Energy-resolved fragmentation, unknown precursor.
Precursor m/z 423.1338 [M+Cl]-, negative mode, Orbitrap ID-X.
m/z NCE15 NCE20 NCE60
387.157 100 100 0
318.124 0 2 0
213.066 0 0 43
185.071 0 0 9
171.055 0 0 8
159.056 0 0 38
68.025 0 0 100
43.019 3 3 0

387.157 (C21H19N6O2-) dominates at low energy and 68.025 (C2H2N3-) at high energy.
So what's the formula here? C21H20N6O2
Deduced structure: c12ccccc1c(=O)nc(CCCC(=O)Nc1ccc(Cn3cncn3)cc1)[nH]2
